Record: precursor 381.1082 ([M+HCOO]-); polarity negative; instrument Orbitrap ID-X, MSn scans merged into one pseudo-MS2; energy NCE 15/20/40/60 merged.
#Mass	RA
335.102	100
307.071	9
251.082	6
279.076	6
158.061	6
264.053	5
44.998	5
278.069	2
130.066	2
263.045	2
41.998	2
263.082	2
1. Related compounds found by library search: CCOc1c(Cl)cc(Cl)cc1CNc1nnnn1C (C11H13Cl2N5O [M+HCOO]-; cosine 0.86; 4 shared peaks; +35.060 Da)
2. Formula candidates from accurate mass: C16H20ClF3O2 (-1.2 ppm), C19H16N2O4 (-3.0 ppm), C12H21N2O7P (+4.0 ppm), C19H22ClFS (-4.4 ppm); 39 CHNOPSFCl formulas within 5 ppm
3. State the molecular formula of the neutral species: C19H16N2O4
4. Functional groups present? amide, benzene ring, pyridine
5. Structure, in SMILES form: Cn1cc(C(=O)Nc2ccc3c(c2)OCCO3)c2ccccc2c1=O
6. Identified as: CeMMEC1
